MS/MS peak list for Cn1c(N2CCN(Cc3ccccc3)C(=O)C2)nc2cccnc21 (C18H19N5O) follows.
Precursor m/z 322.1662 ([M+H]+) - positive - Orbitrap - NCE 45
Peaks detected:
MINOR (up to 5%) at m/z 146.0964 [C10H12N+].
MODERATE (5 to 30%) at m/z 134.0964 [C9H12N+]	175.0981 [C9H11N4+]	161.0822 [C8H9N4+]	189.0773 [C9H9N4O+].
MAJOR (over 30%) at m/z 91.0540 [C7H7+].
